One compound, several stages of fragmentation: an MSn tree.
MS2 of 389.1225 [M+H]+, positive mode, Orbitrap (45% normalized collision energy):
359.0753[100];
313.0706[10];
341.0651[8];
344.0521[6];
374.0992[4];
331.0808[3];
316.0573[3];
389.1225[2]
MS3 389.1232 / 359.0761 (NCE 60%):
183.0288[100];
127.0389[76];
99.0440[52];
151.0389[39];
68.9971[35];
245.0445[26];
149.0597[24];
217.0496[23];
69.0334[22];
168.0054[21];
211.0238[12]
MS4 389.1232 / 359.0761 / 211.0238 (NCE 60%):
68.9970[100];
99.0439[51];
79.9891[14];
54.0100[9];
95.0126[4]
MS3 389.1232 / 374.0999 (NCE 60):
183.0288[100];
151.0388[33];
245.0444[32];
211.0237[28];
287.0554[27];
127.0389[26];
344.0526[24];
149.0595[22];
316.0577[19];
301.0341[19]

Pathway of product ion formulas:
C20H21O8+, minus C2H6 gives C18H15O8+
C20H21O8+, minus CH3 gives C19H18O8+
What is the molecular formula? C20H20O8. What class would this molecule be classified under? Phenylpropanoids and polyketides > Flavonoids. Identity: 3'-Demethylnobiletin. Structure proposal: COc1ccc(-c2cc(=O)c3c(OC)c(OC)c(OC)c(OC)c3o2)cc1O.
